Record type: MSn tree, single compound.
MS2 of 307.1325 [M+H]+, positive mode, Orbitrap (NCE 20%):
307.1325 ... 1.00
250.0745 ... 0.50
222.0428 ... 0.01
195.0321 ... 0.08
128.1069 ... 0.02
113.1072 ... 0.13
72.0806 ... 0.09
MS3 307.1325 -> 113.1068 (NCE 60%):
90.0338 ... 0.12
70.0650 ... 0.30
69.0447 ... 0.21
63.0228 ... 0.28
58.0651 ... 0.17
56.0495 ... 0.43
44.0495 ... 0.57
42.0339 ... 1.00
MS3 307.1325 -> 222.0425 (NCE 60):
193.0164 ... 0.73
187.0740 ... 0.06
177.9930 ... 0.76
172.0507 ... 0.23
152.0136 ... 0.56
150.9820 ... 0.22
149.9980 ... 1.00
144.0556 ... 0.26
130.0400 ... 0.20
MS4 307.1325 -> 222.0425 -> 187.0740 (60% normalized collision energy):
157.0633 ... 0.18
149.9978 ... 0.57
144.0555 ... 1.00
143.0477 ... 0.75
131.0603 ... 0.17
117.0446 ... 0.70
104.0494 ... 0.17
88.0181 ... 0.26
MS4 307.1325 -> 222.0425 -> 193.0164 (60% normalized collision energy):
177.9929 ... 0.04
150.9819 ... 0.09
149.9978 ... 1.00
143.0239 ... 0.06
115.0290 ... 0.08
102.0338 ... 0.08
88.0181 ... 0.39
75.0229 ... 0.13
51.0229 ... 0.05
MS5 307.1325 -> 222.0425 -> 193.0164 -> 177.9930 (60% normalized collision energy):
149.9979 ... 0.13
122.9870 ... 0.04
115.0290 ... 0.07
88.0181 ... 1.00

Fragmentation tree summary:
C15H20ClN4O+ -(C9H7ClN2O)-> C6H13N2+
C15H20ClN4O+ -(C5H11N)-> C10H9ClN3O+ -(Cl)-> C10H9N3O+
C15H20ClN4O+ -(C5H11N)-> C10H9ClN3O+ -(CH3N)-> C9H6ClN2O+ -(CH3)-> C8H3ClN2O+
FORMULA: C15H19ClN4O
SMILES: COc1cc2ncnc(N3CCCN(C)CC3)c2cc1Cl
